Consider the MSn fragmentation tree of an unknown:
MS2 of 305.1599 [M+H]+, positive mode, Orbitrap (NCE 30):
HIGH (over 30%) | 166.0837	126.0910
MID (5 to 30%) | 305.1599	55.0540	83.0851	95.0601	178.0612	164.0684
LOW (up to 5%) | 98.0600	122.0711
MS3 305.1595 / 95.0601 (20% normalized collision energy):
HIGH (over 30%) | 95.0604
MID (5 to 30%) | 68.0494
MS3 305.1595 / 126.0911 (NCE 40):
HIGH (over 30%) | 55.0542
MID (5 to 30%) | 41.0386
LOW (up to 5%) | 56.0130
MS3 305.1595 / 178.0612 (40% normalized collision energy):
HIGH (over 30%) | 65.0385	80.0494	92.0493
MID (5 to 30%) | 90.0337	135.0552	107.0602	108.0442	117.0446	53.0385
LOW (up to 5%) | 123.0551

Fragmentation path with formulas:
C15H21N4O3+, minus C10H14N2O3 gives C5H7N2+
C15H21N4O3+, minus C8H9N3O2 gives C7H12NO+
C15H21N4O3+, minus C7H13NO gives C8H8N3O2+
Formula:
C15H20N4O3
Can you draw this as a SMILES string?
C(=O)(C(=O)N1CCC(C)CC1)N1CCc2c(nc[nH]c2=O)C1
